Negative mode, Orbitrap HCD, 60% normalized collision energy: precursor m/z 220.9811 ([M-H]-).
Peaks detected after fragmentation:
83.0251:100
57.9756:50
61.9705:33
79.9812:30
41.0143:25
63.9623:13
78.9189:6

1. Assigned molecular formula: C4H6N4O3S2
2. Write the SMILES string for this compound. CC(=O)Nc1nnc(S(N)(=O)=O)s1
3. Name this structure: acetazolamide
